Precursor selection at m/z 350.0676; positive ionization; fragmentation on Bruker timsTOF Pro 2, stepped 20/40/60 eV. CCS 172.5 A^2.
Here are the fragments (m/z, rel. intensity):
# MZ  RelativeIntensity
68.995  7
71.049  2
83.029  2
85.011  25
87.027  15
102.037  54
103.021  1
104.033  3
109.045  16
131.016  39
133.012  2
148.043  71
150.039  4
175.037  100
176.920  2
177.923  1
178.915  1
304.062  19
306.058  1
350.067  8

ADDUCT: [M+H]+
NEUTRAL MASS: 349.0596
PRECURSOR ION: C14H15F3NO4S+
FRAGMENTS: 304.062 C13H13F3NO2S+; 175.037 C8H6F3O+; 148.043 C5H10NO2S+; 131.016 C5H7O2S+; 102.037 C4H8NS+; 87.027 C4H7S+; 85.011 C4H5S+; 68.995 CF3+
NEUTRAL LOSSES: CH2O2 (formic acid (or H2O + CO)) to 304.062
FORMULA: C14H14F3NO4S
RDBE: 7
GROUPS: carboxylic acid; amide; thioether; benzene ring; trifluoromethyl
SMILES: O=C(Cc1ccc(OC(F)(F)F)cc1)NC1(C(=O)O)CCSC1
